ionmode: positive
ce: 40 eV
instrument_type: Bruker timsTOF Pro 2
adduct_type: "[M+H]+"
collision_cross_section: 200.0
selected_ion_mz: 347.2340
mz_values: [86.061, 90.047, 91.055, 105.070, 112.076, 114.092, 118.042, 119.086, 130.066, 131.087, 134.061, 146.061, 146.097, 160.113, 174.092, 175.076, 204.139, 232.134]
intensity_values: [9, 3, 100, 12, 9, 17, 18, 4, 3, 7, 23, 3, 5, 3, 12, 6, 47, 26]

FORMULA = C20H30N2O3
SMILES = CC1CN(C(=O)c2ccc(CNC3CCOCC3C)cc2)CC(C)O1
NAME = N-{[4-(2,6-dimethylmorpholine-4-carbonyl)phenyl]methyl}-3-methyloxan-4-amine
